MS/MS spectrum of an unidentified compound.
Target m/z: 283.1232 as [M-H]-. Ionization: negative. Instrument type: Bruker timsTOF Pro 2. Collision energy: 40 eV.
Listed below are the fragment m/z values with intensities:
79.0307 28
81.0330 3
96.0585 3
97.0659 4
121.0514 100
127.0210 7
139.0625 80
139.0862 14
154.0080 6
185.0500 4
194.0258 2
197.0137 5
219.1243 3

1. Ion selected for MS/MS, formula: C12H19N4O2S-
2. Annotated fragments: 219.1243 C11H15N4O-, 197.0137 C6H5N4O2S-, 185.0500 C6H9N4OS-, 154.0080 C5H4N3OS-, 139.0625 C5H7N4O-, 121.0514 C5H5N4-, 97.0659 C6H9O-
3. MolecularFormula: C12H20N4O2S
4. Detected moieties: amide; thioether; pyrazole
5. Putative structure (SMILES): n1c(SC)c(C(N)=O)c(NC(=O)CC(C)(C)C)n1C
